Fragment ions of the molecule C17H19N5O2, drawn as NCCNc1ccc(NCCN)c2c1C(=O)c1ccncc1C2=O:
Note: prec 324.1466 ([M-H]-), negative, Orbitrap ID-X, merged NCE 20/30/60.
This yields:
248.046(26.0) C14H6N3O2-;249.053(20.8) C14H7N3O2-;250.061(4.8) C14H8N3O2-;263.069(4.8) C15H9N3O2-;278.092(3.2) C16H12N3O2-;294.111(60.5) C16H14N4O2-;308.126(4.0) C17H16N4O2-;324.145(100.0) C17H18N5O2-
